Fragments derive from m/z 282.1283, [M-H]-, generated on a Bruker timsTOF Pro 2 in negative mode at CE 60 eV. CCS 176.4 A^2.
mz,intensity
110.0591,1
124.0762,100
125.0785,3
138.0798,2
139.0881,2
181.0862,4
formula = C13H21N3O2S
groups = urea; thioether
smiles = CSC1(CNC(=O)Nc2cc(C(C)(C)C)on2)CC1
